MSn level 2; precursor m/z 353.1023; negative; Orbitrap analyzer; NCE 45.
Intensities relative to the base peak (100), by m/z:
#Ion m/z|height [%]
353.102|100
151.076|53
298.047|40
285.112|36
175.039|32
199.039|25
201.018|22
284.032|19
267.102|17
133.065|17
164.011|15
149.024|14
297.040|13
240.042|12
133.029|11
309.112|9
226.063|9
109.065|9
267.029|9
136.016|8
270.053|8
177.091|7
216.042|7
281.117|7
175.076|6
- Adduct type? [M-H]-
- Uncharged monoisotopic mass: 354.1103
- Formula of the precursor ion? C20H17O6-
- MS2 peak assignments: 298.047 C16H10O6-; 284.032 C15H8O6-; 199.039 C12H7O3-; 175.039 C10H7O3-; 149.024 C8H5O3-
- Identify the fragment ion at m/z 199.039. C12H7O3-
- Anyone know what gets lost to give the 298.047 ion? C4H7
- Molecular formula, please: C20H18O6
- Structural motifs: phenol; benzene ring; prenyl
- Annotated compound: 2,3-Dehydrokievitone
- SMILES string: CC(C)=CCc1c(O)cc(O)c2c(=O)c(-c3ccc(O)cc3O)coc12
- Reported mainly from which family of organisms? Fabaceae
